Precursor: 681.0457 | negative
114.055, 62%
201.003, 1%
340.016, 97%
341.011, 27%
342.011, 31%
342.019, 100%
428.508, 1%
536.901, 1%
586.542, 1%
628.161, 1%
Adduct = [2M-H]-
Formula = C14H16BrNO4
Precursor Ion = C28H31Br2N2O8-
Rdbe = 7
Groups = carboxylic acid, amide, methoxy, benzene ring, aryl bromide
Name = 2-[2-(2-bromo-5-methoxyphenyl)-N-cyclopropylacetamido]acetic acid
Smiles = COc1ccc(Br)c(CC(=O)N(CC(=O)O)C2CC2)c1
Instrument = Bruker timsTOF Pro 2
Collision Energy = 20/40/60 eV combined
Ccs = 241.7
